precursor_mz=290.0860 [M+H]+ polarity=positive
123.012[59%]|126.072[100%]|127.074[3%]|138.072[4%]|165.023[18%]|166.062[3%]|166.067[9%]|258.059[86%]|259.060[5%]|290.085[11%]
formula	C12H16FNO4S
smiles	COCCS(=O)(=O)CC(=O)Nc1cc(F)ccc1C
instrument	Bruker timsTOF Pro 2
collision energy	20 eV
ccs	161.9
